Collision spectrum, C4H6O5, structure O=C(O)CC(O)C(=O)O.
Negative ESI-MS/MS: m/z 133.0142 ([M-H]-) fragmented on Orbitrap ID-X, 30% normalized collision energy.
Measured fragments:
(71.013,100.0)
(115.003,67.9)
(72.992,25.3)
(43.018,16.1)
(89.024,8.2)
(133.013,7.6)
(41.003,3.9)
(59.013,3.7)
